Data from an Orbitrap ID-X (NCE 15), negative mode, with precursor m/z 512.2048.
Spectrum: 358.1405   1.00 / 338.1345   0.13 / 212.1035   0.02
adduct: [M+HCOO]-
neutral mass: 467.2068
candidate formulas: C22H30FN3O7 (-0.4 ppm), C25H35ClFNO2S (+1.1 ppm), C23H34NO7P (-1.5 ppm), C18H37F3NO5PS (-3.5 ppm); 99 CHNOPSFCl formulas within 5 ppm
formula: C22H30FN3O7
precursor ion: C23H31FN3O9-
fragments: 358.1405 C18H20N3O5-; 338.1345 C15H20N3O6-
rdbe: 9
class: Organic acids and derivatives > Peptidomimetics > Hybrid peptides
smiles: COC(=O)CC(NC(=O)C(C)NC(=O)C(NC(=O)OCc1ccccc1)C(C)C)C(=O)CF
